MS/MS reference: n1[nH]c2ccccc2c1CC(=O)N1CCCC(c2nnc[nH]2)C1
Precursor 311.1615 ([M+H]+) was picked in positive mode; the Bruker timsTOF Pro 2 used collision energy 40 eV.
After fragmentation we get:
(159.056, 612) (153.114, 985) (151.098, 87) (136.087, 25) (131.061, 1000) (124.087, 571) (122.072, 26) (104.050, 55) (96.056, 23) (77.039, 26)
Ion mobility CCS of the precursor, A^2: 170.5
